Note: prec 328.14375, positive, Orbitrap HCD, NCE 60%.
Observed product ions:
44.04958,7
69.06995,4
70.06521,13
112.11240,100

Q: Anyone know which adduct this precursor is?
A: [M+H]+
Q: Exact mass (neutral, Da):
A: 327.1365
Q: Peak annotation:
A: 112.11240 C7H14N+; 70.06521 C4H8N+; 44.04958 C2H6N+
Q: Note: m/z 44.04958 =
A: C2H6N+
Q: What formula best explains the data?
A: C13H21N5O3S
Q: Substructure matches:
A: amide, imide, tertiary amine, urea, thioether, piperidine
Q: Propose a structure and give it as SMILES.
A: CNC(=O)NC(=O)CSc1nnc(CN2CCC(C)CC2)o1
